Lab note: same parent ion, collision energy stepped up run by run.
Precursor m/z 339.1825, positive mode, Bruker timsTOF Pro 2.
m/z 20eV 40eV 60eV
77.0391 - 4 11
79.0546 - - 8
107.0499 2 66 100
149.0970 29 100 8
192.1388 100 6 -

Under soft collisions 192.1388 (C12H18NO+) leads; under hard collisions 107.0499 (C7H7O+) leads.
1. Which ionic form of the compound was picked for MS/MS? [M+H]+
2. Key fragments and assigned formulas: 192.1388 C12H18NO+; 149.0970 C10H13O+; 107.0499 C7H7O+; 77.0391 C6H5+
3. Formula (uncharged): C19H22N4O2
4. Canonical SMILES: CC(C)Oc1cccc(CN(C)Cc2nc(-c3ccccn3)no2)c1
